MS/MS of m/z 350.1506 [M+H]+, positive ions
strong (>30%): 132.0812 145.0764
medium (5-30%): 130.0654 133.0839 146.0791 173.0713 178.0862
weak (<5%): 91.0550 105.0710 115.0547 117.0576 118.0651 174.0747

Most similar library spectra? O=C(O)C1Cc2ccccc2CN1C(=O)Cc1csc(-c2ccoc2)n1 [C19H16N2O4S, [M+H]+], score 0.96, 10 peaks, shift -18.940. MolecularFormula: C20H19N3O3. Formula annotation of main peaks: 178.0862 C10H12NO2+; 173.0713 C10H9N2O+; 145.0764 C9H9N2+; 132.0812 C9H10N+; 130.0654 C9H8N+. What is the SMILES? Cn1nc(CC(=O)N2Cc3ccccc3CC2C(=O)O)c2ccccc21. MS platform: Bruker timsTOF Pro 2. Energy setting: 40 eV. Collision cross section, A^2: 180.1.
